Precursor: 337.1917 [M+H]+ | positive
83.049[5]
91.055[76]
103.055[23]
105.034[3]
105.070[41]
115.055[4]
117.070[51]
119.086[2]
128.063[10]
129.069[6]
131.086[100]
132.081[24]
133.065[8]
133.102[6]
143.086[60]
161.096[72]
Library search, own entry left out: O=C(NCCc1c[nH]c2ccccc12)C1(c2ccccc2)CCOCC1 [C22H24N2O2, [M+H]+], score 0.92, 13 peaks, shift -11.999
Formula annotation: C21H24N2O2
Which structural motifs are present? amide, primary amine, benzene ring
Name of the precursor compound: N-[(1R,2R)-1-amino-2,3-dihydro-1H-inden-2-yl]-4-phenyloxane-4-carboxamide
Top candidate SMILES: NC1c2ccccc2CC1NC(=O)C1(c2ccccc2)CCOCC1
Instrument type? Bruker timsTOF Pro 2
Which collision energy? 40 eV
Collision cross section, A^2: 187.2
